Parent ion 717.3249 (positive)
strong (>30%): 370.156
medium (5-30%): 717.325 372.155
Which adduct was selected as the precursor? [2M+Na]+. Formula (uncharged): C18H25N3O2S. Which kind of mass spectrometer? Bruker timsTOF Pro 2. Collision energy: 20 eV. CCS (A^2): 271.8.
